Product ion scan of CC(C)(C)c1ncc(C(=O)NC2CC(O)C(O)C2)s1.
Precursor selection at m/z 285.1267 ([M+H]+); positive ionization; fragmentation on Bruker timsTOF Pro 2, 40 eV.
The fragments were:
dominant (over 30%) at m/z 142.0692 86.0069 127.0456 285.1279.
intermediate (5 to 30%) at m/z 185.0752 270.1039 127.9906 129.9872 112.0226 170.0518 255.0805 126.0378.
